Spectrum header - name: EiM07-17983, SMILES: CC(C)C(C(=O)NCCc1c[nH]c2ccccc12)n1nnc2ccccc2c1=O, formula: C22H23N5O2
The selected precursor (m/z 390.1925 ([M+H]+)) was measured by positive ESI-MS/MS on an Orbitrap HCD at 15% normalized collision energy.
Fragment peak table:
# mass  height  assignment
362.1863  5
334.1916  10
317.1652  4
263.1179  10
246.0913  42
243.1492  3  C15H19N2O+
234.0915  5
219.1130  13
215.1545  3  C14H19N2+
198.1279  4
192.1021  4
187.0867  33  C11H11N2O+
174.0915  27
144.0808  100  C10H10N+
120.0444  4
72.0807  19  C4H10N+
